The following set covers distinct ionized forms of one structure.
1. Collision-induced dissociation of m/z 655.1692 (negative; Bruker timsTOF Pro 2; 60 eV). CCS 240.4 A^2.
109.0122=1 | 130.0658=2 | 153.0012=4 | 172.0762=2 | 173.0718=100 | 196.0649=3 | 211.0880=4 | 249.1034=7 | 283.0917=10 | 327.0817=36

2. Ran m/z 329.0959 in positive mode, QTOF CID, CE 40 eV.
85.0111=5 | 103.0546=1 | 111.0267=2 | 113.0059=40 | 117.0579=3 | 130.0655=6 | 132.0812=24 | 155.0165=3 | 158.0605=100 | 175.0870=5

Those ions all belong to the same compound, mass 328.0882 from 655.1692 as [2M-H]-, 328.0886 from 329.0959 as [M+H]+.
1. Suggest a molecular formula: C17H16N2O3S
2. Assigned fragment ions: from the [2M-H]- precursor, 283.0917 C16H15N2OS-, 211.0880 C13H11N2O-, 173.0718 C10H9N2O-, 153.0012 C7H5O2S-
3. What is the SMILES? Cn1cc(C(=O)NC(CC(=O)O)c2cccs2)c2ccccc21
